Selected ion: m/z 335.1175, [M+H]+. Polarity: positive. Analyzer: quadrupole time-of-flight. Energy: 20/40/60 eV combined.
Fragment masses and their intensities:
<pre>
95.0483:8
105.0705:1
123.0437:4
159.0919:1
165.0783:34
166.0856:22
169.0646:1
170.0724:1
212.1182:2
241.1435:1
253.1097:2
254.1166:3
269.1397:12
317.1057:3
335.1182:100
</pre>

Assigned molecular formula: C15H18N4O3S. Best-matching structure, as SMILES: CCc1cccc(S(=O)(=O)Nc2cc3n(n2)CCN(C)C3=O)c1. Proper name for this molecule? 3-ethyl-N-{5-methyl-4-oxo-4H,5H,6H,7H-pyrazolo[1,5-a]pyrazin-2-yl}benzene-1-sulfonamide.
